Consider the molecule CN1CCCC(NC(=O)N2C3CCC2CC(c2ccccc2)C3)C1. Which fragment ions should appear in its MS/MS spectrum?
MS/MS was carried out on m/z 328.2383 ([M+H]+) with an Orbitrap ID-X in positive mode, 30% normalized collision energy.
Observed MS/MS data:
98.096:8 141.102:100 171.117:3 188.143:34 328.239:2
